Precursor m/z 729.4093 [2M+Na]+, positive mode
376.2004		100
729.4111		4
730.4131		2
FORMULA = C21H27N3O2
INSTRUMENT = Bruker timsTOF Pro 2
COLLISION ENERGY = 20/40/60 eV combined
CCS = 276.3
